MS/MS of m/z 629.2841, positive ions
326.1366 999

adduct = [2M+Na]+
formula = C17H21NO4
precursor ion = C34H42N2NaO8+
instrument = Bruker timsTOF Pro 2
collision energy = 40 eV
ccs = 244.0
